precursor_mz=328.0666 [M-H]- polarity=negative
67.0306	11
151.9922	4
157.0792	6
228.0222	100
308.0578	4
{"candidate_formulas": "C17H13ClFN3O (+2.3 ppm), C10H21ClN3O3PS (+2.7 ppm), C12H15F4NO3S (+9.1 ppm); 72 CHNOPSFCl formulas within 10 ppm", "formula": "C17H13ClFN3O", "smiles": "O=C(Nc1ccc(Cl)cc1F)c1ccc(Cn2cccn2)cc1", "instrument": "Bruker timsTOF Pro 2", "collision_energy": "40 eV", "ccs": "180.0"}
